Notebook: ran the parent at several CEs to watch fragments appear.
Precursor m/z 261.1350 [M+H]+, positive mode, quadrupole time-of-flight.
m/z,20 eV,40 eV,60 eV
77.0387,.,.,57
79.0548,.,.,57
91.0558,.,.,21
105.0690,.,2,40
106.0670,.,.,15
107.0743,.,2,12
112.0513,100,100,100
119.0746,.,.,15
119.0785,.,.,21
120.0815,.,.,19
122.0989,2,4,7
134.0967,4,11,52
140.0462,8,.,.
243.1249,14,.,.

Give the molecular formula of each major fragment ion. 243.1249 C13H15N4O+; 134.0967 C9H12N+; 120.0815 C8H10N+; 119.0746 C8H9N+; 112.0513 C4H6N3O+; 107.0743 C7H9N+; 106.0670 C7H8N+; 105.0690 C8H9+. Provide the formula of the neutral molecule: C13H16N4O2. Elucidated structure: n1cn(C)c(=O)n1CC(=O)Nc1ccc(C)cc1C.
